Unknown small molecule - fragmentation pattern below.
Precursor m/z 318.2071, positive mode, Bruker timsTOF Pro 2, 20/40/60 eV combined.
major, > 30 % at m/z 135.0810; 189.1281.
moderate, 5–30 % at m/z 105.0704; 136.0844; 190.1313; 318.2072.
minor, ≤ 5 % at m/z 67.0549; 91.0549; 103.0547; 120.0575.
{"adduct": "[M+H]+", "formula": "C19H27NO3", "smiles": "C1COCCC1NC(=O)C1(c2ccc(C)c(OC)c2)CCCC1"}
